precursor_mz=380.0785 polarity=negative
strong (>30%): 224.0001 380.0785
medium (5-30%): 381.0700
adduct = [M-H]-
formula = C15H18F3NO5S
smiles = O=C(O)C(CNS(=O)(=O)c1cccc(C(F)(F)F)c1)C1CCOCC1
instrument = Bruker timsTOF Pro 2
collision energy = 20 eV
ccs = 180.9
